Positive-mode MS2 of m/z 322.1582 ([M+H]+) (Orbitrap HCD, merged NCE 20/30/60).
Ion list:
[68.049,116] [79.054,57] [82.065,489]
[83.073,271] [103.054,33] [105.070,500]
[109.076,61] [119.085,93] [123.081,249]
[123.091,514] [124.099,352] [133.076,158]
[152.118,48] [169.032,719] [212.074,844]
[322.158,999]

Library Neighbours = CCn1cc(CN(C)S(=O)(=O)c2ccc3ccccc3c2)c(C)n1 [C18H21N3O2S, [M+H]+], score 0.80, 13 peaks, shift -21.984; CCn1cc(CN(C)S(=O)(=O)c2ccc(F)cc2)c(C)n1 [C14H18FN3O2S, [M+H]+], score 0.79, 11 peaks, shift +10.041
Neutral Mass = 321.1511
Formula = C16H23N3O2S
Precursor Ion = C16H24N3O2S+
Fragments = 212.074 C10H14NO2S+, 169.032 C8H9O2S+, 152.118 C8H14N3+, 133.076 C8H9N2+, 124.099 C7H12N2+, 123.091 C7H11N2+, 109.076 C6H9N2+, 105.070 C8H9+
Smiles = Cc1ccc(C)c(S(=O)(=O)N(C)Cc2c(C)nn(C)c2C)c1
Name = N,2,5-trimethyl-N-[(1,3,5-trimethyl-1H-pyrazol-4-yl)methyl]benzenesulfonamide
